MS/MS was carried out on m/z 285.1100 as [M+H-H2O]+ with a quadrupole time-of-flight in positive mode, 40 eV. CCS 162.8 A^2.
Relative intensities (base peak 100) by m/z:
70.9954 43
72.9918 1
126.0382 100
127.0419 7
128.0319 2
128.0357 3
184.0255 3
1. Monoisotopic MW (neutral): 302.1123
2. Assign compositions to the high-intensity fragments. 126.0382 C6H8NS+, 70.9954 C3H3S+
3. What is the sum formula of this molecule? C13H22N2O2S2
4. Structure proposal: CCc1nc(CS(=O)C(C)C(=O)NCC(C)C)cs1
